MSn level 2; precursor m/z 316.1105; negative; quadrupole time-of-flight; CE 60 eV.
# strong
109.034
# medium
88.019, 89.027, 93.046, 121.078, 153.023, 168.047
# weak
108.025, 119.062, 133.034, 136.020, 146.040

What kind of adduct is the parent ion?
[M-H]-
Monoisotopic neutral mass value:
317.1176
Formulas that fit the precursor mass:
C16H16FN3O3 (+0.7 ppm), C13H17F2N3O4 (-3.0 ppm), C12H25Cl2NO4 (+5.4 ppm), C9H13F2N9O2 (+5.5 ppm), C12H22ClF2NO4 (-8.7 ppm); 52 CHNOPSFCl formulas within 10 ppm
What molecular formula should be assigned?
C16H16FN3O3
State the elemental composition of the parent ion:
C16H15FN3O3-
Lost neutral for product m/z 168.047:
C8H8N2O
functional_groups:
ester, amide, methoxy, benzene ring, pyrazole, aryl fluoride
Resolved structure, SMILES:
COC(=O)c1ccc(NC(=O)c2[nH]nc3c2CCCC3)cc1F
Name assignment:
methyl 2-fluoro-4-(4,5,6,7-tetrahydro-2H-indazole-3-amido)benzoate
